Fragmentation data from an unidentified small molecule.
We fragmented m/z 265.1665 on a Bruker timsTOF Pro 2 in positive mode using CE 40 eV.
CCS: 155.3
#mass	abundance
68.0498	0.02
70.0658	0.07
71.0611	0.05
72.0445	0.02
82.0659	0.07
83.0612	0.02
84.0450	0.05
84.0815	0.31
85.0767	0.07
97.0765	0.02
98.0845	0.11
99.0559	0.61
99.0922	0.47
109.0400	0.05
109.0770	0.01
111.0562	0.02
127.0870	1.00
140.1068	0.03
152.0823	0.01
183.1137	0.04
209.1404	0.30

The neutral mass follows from [M+H]+ as 265.1665 - 1.0073 = 264.1592 Da.
Of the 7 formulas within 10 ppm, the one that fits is C13H20N4O2 (+2.3 ppm, RDBE 6).
Major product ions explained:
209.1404 C10H17N4O+, loss of C3H4O
127.0870 C6H11N2O+, loss of C7H10N2O
99.0922 C5H11N2+, loss of C8H10N2O2
98.0845 C5H10N2+, loss of C8H11N2O2
84.0815 C5H10N+, loss of C8H11N3O2
82.0659 C5H8N+, loss of C8H13N3O2
70.0658 C4H8N+, loss of C9H13N3O2
Each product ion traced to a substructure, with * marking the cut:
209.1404 *N1CCCN(c2nc(C3CC3)no2)CC1
127.0870 *C(=O)N1CCCN(*)CC1
99.0922 *N1CCCN(*)CC1
98.0845 *N1CCCN(*)CC1
Output: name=1-[4-(3-cyclopropyl-1,2,4-oxadiazol-5-yl)-1,4-diazepan-1-yl]propan-1-one; formula=C13H20N4O2; smiles=CCC(=O)N1CCCN(c2nc(C3CC3)no2)CC1
